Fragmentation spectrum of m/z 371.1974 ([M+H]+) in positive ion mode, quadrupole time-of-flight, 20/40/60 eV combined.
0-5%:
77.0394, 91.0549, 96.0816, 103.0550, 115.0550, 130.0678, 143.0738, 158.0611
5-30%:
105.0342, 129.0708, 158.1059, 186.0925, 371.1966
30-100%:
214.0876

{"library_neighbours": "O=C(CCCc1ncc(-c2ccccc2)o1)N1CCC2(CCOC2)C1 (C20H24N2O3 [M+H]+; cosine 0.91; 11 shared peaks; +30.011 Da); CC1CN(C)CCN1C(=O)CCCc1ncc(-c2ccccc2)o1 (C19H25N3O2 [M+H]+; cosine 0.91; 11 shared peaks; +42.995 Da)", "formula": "C21H26N2O4", "diagnostic_ions": "77.0394 = phenyl", "smiles": "O=C(O)CCC1CCCN(C(=O)CCCc2ncc(-c3ccccc3)o2)C1", "name": "3-{1-[4-(5-phenyl-1,3-oxazol-2-yl)butanoyl]piperidin-3-yl}propanoic acid"}
